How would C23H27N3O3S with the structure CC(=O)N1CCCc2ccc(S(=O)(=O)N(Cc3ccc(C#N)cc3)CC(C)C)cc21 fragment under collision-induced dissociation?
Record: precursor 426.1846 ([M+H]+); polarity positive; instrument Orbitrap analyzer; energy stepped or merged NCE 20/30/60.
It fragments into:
mass_to_charge: 89.0385, i: 11, ion: C7H5+; mass_to_charge: 105.0698, i: 3, ion: C8H9+
mass_to_charge: 116.0494, i: 100, ion: C8H6N+; mass_to_charge: 132.0807, i: 8, ion: C9H10N+
mass_to_charge: 133.0886, i: 11, ion: C9H11N+; mass_to_charge: 146.0599, i: 14, ion: C9H8NO+
mass_to_charge: 150.0913, i: 4; mass_to_charge: 174.0914, i: 12, ion: C11H12NO+
mass_to_charge: 192.1019, i: 15; mass_to_charge: 219.0918, i: 9
mass_to_charge: 222.0585, i: 9, ion: C11H12NO2S+; mass_to_charge: 247.1232, i: 3
mass_to_charge: 248.1309, i: 5; mass_to_charge: 256.0637, i: 5
mass_to_charge: 265.0430, i: 4, ion: C15H9N2OS+; mass_to_charge: 265.1336, i: 10
mass_to_charge: 291.1495, i: 31; mass_to_charge: 353.0949, i: 7, ion: C19H17N2O3S+
mass_to_charge: 370.1216, i: 3, ion: C19H20N3O3S+; mass_to_charge: 426.1841, i: 7, ion: C23H28N3O3S+
